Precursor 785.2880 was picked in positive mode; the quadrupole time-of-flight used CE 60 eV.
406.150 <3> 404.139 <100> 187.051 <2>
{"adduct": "[2M+Na]+", "formula": "C21H20FN3O3", "precursor_ion": "C42H40F2N6NaO6+"}
